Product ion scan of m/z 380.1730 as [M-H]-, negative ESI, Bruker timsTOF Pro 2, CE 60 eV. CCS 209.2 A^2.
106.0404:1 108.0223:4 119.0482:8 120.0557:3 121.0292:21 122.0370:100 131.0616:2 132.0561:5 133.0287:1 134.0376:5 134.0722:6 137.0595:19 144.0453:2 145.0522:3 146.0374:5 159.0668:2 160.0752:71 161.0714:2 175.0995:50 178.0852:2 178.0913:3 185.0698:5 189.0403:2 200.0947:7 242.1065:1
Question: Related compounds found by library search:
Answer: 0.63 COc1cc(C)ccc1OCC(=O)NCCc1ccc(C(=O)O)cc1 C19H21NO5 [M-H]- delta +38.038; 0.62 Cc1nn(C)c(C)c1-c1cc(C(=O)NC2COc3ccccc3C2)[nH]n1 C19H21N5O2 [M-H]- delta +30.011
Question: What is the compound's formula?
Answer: C20H23N5O3
Question: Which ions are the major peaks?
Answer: 175.0995 C9H11N4-; 160.0752 C10H10NO-; 122.0370 C5H4N3O-
Question: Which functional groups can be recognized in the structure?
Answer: amide, methoxy, benzene ring, pyrazole
Question: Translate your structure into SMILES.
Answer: COc1ccc2c(c1)OCC(NC(=O)c1cc(-c3c(C)nn(C)c3C)n[nH]1)C2
